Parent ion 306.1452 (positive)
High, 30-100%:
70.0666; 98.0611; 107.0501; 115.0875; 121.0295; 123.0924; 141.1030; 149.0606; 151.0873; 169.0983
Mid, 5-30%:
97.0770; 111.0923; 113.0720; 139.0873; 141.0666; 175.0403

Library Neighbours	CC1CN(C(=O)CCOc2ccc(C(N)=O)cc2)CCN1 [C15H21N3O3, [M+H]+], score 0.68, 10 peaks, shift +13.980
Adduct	[M+H]+
Candidate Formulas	C7H21ClFN7O3 (+0.3 ppm), C15H19N3O4 (+1.2 ppm), C16H15N7 (-3.2 ppm), C12H23ClF3NO2 (+3.2 ppm), C13H24FN3S2 (-5.4 ppm); 26 CHNOPSFCl formulas within 10 ppm
Formula	C15H19N3O4
Fragments	169.0983 C8H13N2O2+, 151.0873 C8H11N2O+, 149.0606 C9H9O2+, 141.1030 C7H13N2O+, 123.0924 C7H11N2+, 115.0875 C5H11N2O+, 98.0611 C5H8NO+, 70.0666 C4H8N+
Rdbe	8
Smiles	NC(=O)c1ccc(OCCC(=O)NC2CCCNC2=O)cc1
Instrument	Bruker timsTOF Pro 2
Collision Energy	40 eV
Ccs	160.3
